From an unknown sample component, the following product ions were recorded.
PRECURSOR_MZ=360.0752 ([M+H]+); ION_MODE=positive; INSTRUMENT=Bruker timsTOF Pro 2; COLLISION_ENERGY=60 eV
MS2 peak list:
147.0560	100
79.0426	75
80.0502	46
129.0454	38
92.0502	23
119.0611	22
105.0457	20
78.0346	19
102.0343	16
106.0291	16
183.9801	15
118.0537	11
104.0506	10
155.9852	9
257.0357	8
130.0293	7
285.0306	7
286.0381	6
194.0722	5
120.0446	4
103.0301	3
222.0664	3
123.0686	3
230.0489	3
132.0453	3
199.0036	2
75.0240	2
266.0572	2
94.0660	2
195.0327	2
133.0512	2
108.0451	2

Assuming [M+H]+, what neutral mass results? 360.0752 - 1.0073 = 359.0679 Da.
Elemental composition C17H14ClN3O4 (+1.8 ppm, RDBE 12), picked from 119 formulas within 10 ppm.
MS2 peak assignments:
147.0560 C8H7N2O+, loss of C9H8ClNO3
129.0454 C8H5N2+, loss of C9H10ClNO4
119.0611 C7H7N2+, loss of C10H8ClNO4
80.0502 C5H6N+, loss of C12H9ClN2O4
79.0426 C5H5N+, loss of C12H10ClN2O4
Substructures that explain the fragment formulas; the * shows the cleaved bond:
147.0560 *c1cc(-c2cccnc2)on1
80.0502 *c1cccnc1
79.0426 *c1cccnc1
Note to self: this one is COc1cc(NC(=O)c2cc(-c3cccnc3)on2)c(OC)cc1Cl, C17H14ClN3O4.
